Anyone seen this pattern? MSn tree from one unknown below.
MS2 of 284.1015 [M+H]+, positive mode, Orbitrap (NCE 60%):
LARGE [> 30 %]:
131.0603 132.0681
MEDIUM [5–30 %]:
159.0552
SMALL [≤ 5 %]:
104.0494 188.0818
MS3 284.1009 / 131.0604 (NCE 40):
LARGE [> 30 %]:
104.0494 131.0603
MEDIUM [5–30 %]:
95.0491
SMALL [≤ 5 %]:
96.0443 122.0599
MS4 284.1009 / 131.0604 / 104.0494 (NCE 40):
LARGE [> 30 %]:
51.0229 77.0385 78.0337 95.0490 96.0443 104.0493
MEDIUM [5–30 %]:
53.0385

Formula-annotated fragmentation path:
C13H13F3N3O+, minus C5H6F3NO gives C8H7N2+, minus CHN gives C7H6N+
Q: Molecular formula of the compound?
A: C13H12F3N3O
Q: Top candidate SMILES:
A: O=C(Cc1c[nH]c2ncccc12)N1CC(C(F)(F)F)C1
